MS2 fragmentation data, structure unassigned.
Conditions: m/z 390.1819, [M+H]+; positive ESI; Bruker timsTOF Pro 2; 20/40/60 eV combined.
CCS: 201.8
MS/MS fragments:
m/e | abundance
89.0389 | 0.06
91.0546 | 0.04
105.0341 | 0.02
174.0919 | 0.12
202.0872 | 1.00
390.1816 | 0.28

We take [M+H]+, so the intact neutral weighs 390.1819 - 1.0073 = 389.1746 Da.
93 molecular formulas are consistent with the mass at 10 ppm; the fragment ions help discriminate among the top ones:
C16H23N9OS 0.0 ppm, 100%
C20H24FN3O4 -1.2 ppm, 100%
C23H23N3O3 +1.8 ppm, 100%
Result: C23H23N3O3 (+1.8 ppm, RDBE 14). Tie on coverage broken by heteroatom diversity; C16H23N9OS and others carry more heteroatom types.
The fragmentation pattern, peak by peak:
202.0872 C12H12NO2+, loss of C11H12N2O
174.0919 C11H12NO+, loss of C12H12N2O2
91.0546 C7H7+, loss of C16H17N3O3; benzyl/tropylium
89.0389 C7H5+, loss of C16H19N3O3
Formula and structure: C23H23N3O3; c12ccccc1C1(CCN(C(=O)c3ccc(CN4CCCC4=O)cc3)C1)C(=O)N2
